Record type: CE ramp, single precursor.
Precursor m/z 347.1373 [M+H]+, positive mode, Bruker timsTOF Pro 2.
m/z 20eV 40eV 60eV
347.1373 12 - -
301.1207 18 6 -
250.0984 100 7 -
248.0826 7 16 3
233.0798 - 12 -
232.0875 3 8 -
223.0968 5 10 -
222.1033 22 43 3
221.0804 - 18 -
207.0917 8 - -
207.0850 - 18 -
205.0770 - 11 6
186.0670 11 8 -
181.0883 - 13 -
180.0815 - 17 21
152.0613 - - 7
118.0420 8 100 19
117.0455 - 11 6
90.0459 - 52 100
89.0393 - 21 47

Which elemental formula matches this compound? C17H14N8O. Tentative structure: O=C(Nc1cccc(-n2cnnn2)c1)c1ccc(Cn2cncn2)cc1.
